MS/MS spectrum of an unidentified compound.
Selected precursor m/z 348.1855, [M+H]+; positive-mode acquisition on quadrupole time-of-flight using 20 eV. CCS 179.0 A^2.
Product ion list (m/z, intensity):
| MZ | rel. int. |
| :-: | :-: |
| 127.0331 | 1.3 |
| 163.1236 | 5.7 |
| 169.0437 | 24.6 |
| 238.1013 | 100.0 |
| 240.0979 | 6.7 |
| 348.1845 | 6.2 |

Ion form [M+H]+; neutral M computed as 348.1855 - 1.0073 = 347.1782.
Q: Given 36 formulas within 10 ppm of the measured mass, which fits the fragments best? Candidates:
C17H25N5OS +0.7 ppm, 100%
C14H26FN5O2S -2.6 ppm, 100%
C12H20F3N9 -3.3 ppm, 95%
C15H30N3O2PS -4.1 ppm, 100%
C9H26FN7O4S +9.0 ppm, 100%
Coverage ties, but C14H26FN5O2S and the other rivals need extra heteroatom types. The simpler C17H25N5OS is right (+0.7 ppm; RDBE 8).
Fragments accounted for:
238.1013 C11H16N3OS+, loss of C6H10N2
169.0437 C7H9N2OS+, loss of C10H17N3
163.1236 C10H15N2+, loss of C7H11N3OS
Fragment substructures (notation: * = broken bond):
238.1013 *C1CCCN1Cc1csc(N(C)C(C)=O)n1
169.0437 *Cc1csc(N(C)C(C)=O)n1
163.1236 *CCCC(*)c1c(C)nn(C)c1C
This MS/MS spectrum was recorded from CC(=O)N(C)c1nc(CN2CCCC2c2c(C)nn(C)c2C)cs1, which has the formula C17H25N5OS.
Note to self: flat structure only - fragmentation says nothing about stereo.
